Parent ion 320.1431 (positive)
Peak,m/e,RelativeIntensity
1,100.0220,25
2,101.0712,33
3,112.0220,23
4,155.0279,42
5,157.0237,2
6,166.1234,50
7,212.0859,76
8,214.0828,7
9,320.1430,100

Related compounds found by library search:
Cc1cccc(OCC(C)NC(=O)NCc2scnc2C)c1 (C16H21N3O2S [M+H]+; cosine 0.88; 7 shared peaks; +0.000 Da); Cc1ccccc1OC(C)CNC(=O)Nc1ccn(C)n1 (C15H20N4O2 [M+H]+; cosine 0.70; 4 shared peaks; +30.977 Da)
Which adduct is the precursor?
[M+H]+
Give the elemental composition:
C16H21N3O2S
Library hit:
3-[(2-methyl-1,3-thiazol-5-yl)methyl]-1-[2-(2-methylphenoxy)propyl]urea
Deduced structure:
Cc1ncc(CNC(=O)NCC(C)Oc2ccccc2C)s1
Instrument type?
Bruker timsTOF Pro 2
Collision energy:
20 eV
Collision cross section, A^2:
167.5
